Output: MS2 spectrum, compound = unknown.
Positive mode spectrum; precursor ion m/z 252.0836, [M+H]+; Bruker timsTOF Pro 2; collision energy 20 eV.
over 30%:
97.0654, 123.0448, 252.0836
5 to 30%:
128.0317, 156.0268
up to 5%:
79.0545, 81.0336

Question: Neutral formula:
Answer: C13H11F2NO2
Question: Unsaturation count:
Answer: 8
Question: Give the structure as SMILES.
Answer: Cc1cc(C(=O)Nc2ccc(F)cc2F)c(C)o1
